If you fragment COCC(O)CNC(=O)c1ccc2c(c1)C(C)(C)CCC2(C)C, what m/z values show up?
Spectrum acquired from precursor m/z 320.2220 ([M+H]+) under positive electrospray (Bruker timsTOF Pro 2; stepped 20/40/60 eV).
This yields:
# mz abundance ion
116.063 3 C9H8+
131.086 7 C10H11+
145.102 5 C11H13+
157.102 5 C12H13+
172.125 8 C13H16+
200.120 5 C14H16O+
215.144 100 C15H19O+
320.223 15 C19H30NO3+
